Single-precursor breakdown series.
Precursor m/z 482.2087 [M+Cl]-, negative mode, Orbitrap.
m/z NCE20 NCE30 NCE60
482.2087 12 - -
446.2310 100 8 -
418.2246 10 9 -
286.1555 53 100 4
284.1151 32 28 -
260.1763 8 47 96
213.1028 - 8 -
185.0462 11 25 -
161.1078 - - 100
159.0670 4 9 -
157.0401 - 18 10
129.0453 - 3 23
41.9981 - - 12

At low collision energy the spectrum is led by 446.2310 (C24H28N7O2-); at high energy, 161.1078 (C10H13N2-) takes over.
1. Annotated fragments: 446.2310 C24H28N7O2-; 284.1151 C14H14N5O2-; 260.1763 C15H22N3O-; 161.1078 C10H13N2-; 129.0453 C8H5N2-; 41.9981 CNO-
2. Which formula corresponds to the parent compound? C24H29N7O2
3. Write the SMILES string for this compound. CCCC(NC(=O)Cc1ccc(-n2cnnn2)cc1)C(=O)Nc1cccc(N2CCCC2)c1
